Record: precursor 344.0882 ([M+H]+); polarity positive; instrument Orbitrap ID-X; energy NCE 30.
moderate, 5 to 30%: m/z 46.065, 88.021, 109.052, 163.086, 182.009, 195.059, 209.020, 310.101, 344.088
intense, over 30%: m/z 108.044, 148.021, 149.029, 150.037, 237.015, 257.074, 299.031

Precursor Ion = C17H18N3OS2+
Formula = C17H17N3OS2
Smiles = CCNC(=S)Nc1ccc(OCc2nc3ccccc3s2)cc1
